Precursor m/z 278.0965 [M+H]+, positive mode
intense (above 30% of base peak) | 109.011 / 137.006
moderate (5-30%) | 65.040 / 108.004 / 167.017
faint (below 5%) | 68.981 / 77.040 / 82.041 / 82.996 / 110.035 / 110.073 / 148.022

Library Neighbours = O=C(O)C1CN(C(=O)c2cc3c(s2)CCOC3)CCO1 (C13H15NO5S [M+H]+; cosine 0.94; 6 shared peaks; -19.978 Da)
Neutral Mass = 277.0885
Candidate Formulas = C13H15N3O2S (+2.6 ppm), C11H20NO3PS (-3.3 ppm), C10H14ClF2N5 (-4.9 ppm), C15H13F2NO2 (-8.0 ppm); 31 CHNOPSFCl formulas within 10 ppm
Formula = C13H15N3O2S
Fragments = 167.017 C8H7O2S+; 137.006 C7H5OS+; 109.011 C6H5S+
Groups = amide; thiophene; pyrazole
Smiles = CCn1cc(NC(=O)c2cc3c(s2)CCOC3)cn1
Instrument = Bruker timsTOF Pro 2
Collision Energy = 60 eV
Ccs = 172.1
